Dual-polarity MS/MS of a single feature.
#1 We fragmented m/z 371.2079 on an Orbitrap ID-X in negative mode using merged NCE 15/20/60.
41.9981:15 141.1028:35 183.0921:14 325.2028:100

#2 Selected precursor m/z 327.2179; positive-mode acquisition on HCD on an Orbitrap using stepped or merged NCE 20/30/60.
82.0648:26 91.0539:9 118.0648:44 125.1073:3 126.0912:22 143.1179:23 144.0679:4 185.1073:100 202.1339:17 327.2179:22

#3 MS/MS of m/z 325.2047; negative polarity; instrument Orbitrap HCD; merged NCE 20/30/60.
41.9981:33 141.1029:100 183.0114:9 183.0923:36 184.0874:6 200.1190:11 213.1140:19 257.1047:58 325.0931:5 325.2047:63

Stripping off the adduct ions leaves 326.2097 from 371.2079 as [M+HCOO]-, 326.2106 from 327.2179 as [M+H]+, 326.2120 from 325.2047 as [M-H]-.
{"formula": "C19H26N4O", "fragments": "from the [M+H]+ precursor, 202.1339 C12H16N3+; 185.1073 C12H13N2+; 143.1179 C7H15N2O+; 126.0912 C7H12NO+; 82.0648 C5H8N+", "smiles": "CCC(NC(=O)CCC1CCNC1)c1ncc(-c2ccccc2)[nH]1"}
